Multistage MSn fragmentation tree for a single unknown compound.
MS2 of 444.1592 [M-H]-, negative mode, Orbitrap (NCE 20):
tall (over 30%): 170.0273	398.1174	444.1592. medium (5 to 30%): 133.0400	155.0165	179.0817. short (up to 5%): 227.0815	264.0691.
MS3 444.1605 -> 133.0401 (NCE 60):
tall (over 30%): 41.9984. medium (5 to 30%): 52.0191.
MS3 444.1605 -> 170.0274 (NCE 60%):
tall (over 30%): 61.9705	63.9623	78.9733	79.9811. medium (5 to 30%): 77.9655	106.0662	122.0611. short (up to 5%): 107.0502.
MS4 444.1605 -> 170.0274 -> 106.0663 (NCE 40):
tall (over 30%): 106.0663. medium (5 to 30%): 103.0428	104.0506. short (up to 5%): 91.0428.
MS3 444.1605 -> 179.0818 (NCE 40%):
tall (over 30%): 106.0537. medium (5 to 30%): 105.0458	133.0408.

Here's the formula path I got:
C22H26N3O5S- -(C15H21NO4S)-> C7H5N2O-
C22H26N3O5S- -(C15H18N2O3)-> C7H8NO2S- -(O2S)-> C7H8N-
C22H26N3O5S- -(C13H15NO3S)-> C9H11N2O2-
Deduce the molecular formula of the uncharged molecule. C22H27N3O5S
Give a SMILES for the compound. c1(NC(=O)OCC)ccc(NC(=O)C2CCN(S(=O)(=O)c3ccc(C)cc3)CC2)cc1
